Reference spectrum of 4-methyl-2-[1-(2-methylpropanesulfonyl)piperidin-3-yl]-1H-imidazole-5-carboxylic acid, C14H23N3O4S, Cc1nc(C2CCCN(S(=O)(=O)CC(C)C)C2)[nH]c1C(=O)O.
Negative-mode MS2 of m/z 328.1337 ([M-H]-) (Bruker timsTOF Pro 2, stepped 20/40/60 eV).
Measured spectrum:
164.1194 999
328.1337 753
208.1093 674
162.1040 88
107.0620 36
284.1447 25
